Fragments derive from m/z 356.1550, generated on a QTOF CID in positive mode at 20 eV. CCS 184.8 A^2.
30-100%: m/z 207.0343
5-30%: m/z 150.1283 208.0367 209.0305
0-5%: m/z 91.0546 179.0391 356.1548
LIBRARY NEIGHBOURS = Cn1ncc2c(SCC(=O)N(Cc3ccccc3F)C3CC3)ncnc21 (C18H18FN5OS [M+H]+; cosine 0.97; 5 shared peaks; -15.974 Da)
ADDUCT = [M+H]+
NEUTRAL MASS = 355.1467
FORMULA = C18H21N5OS
FRAGMENTS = 207.0343 C8H7N4OS+; 179.0391 C7H7N4S+; 150.1283 C10H16N+
DIAGNOSTIC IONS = 91.0546 = benzyl/tropylium
SMILES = c12ncnc(SCC(=O)N(Cc3ccccc3)C(C)C)c1cnn2C
